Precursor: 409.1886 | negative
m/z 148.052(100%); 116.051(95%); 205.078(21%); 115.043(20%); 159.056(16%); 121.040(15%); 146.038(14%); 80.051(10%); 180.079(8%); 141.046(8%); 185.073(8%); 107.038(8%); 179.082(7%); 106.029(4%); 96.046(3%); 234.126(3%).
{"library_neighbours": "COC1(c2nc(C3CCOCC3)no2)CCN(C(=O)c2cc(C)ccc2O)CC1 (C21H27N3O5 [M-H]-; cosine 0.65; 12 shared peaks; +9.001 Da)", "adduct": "[M-H]-", "formula": "C22H26N4O4", "precursor_ion": "C22H25N4O4-", "fragments": "205.078 C14H9N2-; 180.079 C8H10N3O2-; 159.056 C9H7N2O-; 141.046 C9H5N2-; 121.040 C6H5N2O-; 116.051 C8H6N-; 115.043 C8H5N-; 80.051 C5H6N-", "groups": "amide, methoxy, benzene ring, indole, piperidine", "smiles": "COC1(c2nc(C3CCOCC3)no2)CCN(C(=O)c2cc3ccccc3[nH]2)CC1", "instrument": "Bruker timsTOF Pro 2", "collision_energy": "60 eV", "ccs": "211.3"}
